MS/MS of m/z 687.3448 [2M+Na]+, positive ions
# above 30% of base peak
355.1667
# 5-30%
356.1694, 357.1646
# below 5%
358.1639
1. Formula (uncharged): C15H28N2O4S
2. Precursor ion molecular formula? C30H56N4NaO8S2+
3. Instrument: Bruker timsTOF Pro 2
4. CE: 20 eV
5. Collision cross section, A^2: 255.6
